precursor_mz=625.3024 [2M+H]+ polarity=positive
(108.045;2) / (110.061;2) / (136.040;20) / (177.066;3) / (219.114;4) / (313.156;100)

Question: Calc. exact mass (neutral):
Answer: 312.1474
Question: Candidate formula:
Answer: C18H20N2O3
Question: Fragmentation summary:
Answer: 313.156 C18H21N2O3+; 219.114 C12H15N2O2+; 136.040 C7H6NO2+
Question: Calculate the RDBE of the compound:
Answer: 10
Question: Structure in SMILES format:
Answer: Cc1cc(C(=O)N2CCC(c3ccc(O)cc3)CC2)cc(O)n1
Question: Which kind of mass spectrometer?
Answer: Bruker timsTOF Pro 2
Question: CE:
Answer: 60 eV
Question: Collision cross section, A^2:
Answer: 257.4
